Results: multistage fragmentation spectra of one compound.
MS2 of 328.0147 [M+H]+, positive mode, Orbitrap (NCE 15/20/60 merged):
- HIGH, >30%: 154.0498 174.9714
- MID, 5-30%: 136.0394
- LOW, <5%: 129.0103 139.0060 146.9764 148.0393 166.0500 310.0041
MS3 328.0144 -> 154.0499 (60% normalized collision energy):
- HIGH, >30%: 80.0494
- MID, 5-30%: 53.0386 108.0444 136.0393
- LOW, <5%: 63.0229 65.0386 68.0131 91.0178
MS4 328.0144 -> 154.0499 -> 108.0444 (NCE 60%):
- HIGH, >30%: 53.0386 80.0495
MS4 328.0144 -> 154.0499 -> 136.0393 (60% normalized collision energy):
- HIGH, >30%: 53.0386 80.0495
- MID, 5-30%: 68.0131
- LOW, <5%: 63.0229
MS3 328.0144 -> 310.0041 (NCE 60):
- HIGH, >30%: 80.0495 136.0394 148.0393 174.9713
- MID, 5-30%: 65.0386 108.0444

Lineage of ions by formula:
C14H12Cl2NO4+ -(C7H4Cl2O)-> C7H8NO3+ -(CH2O2)-> C6H6NO+
C14H12Cl2NO4+ -(C7H4Cl2O)-> C7H8NO3+ -(H2O)-> C7H6NO2+
C14H12Cl2NO4+ -(H2O)-> C14H10Cl2NO3+
Question: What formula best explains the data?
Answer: C14H11Cl2NO4
Question: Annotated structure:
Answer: O=C(O)c1ccc(NCc2cc(Cl)cc(Cl)c2O)cc1O
